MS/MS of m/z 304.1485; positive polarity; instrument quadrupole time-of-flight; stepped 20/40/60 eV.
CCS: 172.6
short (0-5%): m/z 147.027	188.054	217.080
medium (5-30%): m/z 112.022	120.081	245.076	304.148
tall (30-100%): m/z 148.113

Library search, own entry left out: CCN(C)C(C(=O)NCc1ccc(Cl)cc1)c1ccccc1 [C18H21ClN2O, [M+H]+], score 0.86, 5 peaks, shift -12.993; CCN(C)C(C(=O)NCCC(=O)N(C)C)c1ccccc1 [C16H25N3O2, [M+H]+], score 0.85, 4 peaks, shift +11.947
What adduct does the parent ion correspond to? [M+H]+
Which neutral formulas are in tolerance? C10H20F3N3O4 (+2.1 ppm), C16H21N3OS (+2.3 ppm), C10H24Cl2FN5 (+6.4 ppm); 29 CHNOPSFCl formulas within 10 ppm
Which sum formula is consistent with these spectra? C16H21N3OS
Can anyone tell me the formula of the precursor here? C16H22N3OS+
Interpret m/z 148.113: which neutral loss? C6H8N2OS
Substructure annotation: amide, tertiary amine, benzene ring, thiazole
Deduced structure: CCN(C)C(C(=O)NCc1csc(C)n1)c1ccccc1
